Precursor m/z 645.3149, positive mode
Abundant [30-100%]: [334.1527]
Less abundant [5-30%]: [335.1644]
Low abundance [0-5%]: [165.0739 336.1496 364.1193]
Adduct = [2M+Na]+
Formula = C18H21N3O2
Instrument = Bruker timsTOF Pro 2
Collision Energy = 40 eV
Ccs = 237.8
